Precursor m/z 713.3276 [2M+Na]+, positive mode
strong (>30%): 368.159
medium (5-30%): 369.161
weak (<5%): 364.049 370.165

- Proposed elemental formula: C18H23N3O4
- MS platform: Bruker timsTOF Pro 2
- CE: 20 eV
- Collision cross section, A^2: 249.5
